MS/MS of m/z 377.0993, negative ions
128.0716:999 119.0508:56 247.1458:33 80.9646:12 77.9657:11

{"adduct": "[M-H]-", "candidate_formulas": "C15H20F2N2O5S (+1.3 ppm), C13H22F4N2O2S2 (+1.8 ppm), C14H25ClF2O5S (-3.6 ppm); 152 CHNOPSFCl formulas within 10 ppm", "formula": "C15H20F2N2O5S", "smiles": "CC(NS(=O)(=O)N1CCC(C(=O)O)CC1)c1cccc(OC(F)F)c1", "instrument": "Bruker timsTOF Pro 2", "collision_energy": "60 eV", "ccs": "175.3"}
